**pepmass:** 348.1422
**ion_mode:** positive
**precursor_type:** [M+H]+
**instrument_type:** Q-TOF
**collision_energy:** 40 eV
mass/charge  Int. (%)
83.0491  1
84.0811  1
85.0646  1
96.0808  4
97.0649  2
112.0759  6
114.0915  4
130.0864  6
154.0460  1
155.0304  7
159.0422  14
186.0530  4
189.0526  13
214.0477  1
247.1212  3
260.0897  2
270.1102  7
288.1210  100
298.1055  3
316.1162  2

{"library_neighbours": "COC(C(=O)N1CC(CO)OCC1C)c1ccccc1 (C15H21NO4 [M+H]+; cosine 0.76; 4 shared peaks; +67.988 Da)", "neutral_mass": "347.1344", "formula": "C16H20F3NO4", "rdbe": "6", "smiles": "COC(C(=O)N1CCC(O)(CO)CC1)c1ccccc1C(F)(F)F"}
